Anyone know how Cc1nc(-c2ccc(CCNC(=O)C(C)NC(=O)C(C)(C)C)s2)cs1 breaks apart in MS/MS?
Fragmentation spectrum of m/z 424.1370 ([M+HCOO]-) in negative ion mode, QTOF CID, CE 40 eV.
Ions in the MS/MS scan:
above 30% of base peak | 171.114 [C8H15N2O2-]
5-30% | 194.010 [C9H8NS2-]	152.984	100.078 [C5H10NO-]
below 5% | 153.103 [C8H13N2O-]
